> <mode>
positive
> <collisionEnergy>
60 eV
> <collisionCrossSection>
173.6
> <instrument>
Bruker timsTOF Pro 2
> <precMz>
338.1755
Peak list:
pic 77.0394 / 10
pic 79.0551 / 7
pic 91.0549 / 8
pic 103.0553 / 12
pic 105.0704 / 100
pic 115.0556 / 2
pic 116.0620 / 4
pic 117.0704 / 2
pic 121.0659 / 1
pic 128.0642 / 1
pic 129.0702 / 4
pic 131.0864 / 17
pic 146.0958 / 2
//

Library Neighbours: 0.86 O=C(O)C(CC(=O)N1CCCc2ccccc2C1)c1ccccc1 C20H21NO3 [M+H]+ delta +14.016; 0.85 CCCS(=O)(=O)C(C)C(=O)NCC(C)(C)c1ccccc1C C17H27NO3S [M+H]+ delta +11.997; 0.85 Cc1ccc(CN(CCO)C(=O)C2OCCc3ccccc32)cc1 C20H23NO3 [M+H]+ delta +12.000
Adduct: [M+H]+
Candidate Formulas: C21H23NO3 (+1.3 ppm), C11H24FN7O2S (-4.1 ppm), C13H24FN3O6 (+9.8 ppm); 37 CHNOPSFCl formulas within 10 ppm
Formula: C21H23NO3
Groups: carboxylic acid, amide, benzene ring
Smiles: CC(CC(=O)N1CCCc2ccccc2C1)(C(=O)O)c1ccccc1
